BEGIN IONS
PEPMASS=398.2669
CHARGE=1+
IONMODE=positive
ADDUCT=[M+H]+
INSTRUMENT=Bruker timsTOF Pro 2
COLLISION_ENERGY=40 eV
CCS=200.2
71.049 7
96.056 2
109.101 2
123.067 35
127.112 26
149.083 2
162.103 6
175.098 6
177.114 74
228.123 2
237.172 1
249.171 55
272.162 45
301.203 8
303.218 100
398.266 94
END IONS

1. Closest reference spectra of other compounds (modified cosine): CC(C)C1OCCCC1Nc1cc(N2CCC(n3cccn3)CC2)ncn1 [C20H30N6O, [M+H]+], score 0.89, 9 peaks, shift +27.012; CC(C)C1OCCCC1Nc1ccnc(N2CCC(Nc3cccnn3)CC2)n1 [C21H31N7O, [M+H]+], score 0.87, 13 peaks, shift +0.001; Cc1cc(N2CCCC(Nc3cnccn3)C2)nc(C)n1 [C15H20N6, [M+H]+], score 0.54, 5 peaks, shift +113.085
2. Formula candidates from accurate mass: C18H32FN7O2 (-1.3 ppm), C21H31N7O (+1.5 ppm), C15H33F2N7O3 (-4.2 ppm); 37 CHNOPSFCl formulas within 10 ppm
3. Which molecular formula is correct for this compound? C21H31N7O
4. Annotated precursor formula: C21H32N7O+
5. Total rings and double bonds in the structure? 10
6. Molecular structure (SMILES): CC(C)C1OCCCC1Nc1cc(N2CCC(Nc3cccnn3)CC2)ncn1
